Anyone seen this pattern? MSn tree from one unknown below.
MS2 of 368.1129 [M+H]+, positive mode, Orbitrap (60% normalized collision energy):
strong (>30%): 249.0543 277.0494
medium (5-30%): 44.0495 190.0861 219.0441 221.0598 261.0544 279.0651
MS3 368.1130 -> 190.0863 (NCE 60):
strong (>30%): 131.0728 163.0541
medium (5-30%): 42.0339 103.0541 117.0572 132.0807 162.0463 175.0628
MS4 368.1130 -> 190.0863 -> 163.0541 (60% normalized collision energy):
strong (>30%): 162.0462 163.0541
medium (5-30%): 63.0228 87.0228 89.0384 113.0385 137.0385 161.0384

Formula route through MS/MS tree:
C20H18NO6+ -(C9H6O4)-> C11H12NO2+
- Assigned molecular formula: C20H17NO6
- Which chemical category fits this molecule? Phthalide isoquinolines
- What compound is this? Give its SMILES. CN1CCc2cc3c(cc2C1C1OC(=O)c2c1ccc1c2OCO1)OCO3
- Record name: bicuculline
